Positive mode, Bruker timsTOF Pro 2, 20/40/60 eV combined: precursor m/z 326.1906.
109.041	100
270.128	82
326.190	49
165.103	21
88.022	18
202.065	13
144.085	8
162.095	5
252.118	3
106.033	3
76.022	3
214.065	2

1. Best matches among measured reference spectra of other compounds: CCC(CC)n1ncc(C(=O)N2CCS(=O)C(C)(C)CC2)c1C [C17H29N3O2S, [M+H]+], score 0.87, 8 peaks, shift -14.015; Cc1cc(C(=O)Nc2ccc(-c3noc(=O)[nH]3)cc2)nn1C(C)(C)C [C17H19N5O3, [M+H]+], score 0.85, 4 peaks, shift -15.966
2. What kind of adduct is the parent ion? [M+H]+
3. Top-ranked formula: C16H27N3O2S
4. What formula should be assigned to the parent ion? C16H28N3O2S+
5. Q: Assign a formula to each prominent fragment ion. 270.128 C12H20N3O2S+; 165.103 C9H13N2O+; 109.041 C5H5N2O+
6. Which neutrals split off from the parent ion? C4H8 (butene) to 270.128
7. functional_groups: amide, pyrazole
8. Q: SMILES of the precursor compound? Cc1nn(C(C)(C)C)cc1C(=O)N1CCS(=O)C(C)(C)CC1
9. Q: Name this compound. 4-(1-tert-butyl-3-methyl-1H-pyrazole-4-carbonyl)-7,7-dimethyl-1lambda4,4-thiazepan-1-one
